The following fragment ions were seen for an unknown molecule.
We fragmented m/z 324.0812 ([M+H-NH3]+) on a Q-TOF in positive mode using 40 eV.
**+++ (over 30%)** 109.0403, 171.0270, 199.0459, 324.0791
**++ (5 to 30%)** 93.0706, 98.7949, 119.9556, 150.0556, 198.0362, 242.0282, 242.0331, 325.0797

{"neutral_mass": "340.0994", "precursor_ion": "C17H14N3O2S+", "fragments": "242.0282 C13H8NO2S+; 199.0459 C12H9NS+; 198.0362 C12H8NS+; 171.0270 C11H7S+; 109.0403 C5H5N2O+", "formula": "C17H16N4O2S", "rdbe": "12", "groups": "amide, benzene ring, thiophene, pyrazole", "smiles": "Cc1sc(NC(=O)c2ccnn2C)c(C(N)=O)c1-c1ccccc1", "name": "N-(3-carbamoyl-5-methyl-4-phenylthiophen-2-yl)-1-methyl-1H-pyrazole-5-carboxamide"}
